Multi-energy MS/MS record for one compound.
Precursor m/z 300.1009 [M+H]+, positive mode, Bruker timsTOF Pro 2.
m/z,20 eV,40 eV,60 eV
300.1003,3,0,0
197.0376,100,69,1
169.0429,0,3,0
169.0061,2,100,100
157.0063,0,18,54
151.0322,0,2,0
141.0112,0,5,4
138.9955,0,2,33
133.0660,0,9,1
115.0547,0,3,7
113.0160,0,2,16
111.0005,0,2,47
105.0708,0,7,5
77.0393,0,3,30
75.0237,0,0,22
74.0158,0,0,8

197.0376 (C10H10ClO2+) dominates at low energy and 169.0061 (C8H6ClO2+) at high energy.
Fragments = 197.0376 C10H10ClO2+, 169.0061 C8H6ClO2+, 157.0063 C7H6ClO2+, 138.9955 C7H4ClO+, 113.0160 C6H6Cl+, 111.0005 C6H4Cl+, 77.0393 C6H5+, 75.0237 C6H3+
Formula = C14H18ClNO4
Smiles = CN(CCC(=O)O)Cc1cc(Cl)c2c(c1)OCCCO2
